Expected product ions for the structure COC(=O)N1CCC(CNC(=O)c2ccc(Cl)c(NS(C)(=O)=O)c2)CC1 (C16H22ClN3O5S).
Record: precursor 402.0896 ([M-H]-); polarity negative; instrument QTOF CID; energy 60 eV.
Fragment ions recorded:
W ≤ 5 %: 228.1159 76.9690 [CHO2S-]. M 5–30 %: 132.0329 98.9998 145.0414 [C8H5N2O-] 126.0115 [C6H5ClN-] 140.0274 [C7H7ClN-] 89.0265 237.0802 117.0205. S > 30 %: 90.0350 [C6H4N-] 154.0066 [C7H5ClNO-].
CCS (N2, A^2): 201.4
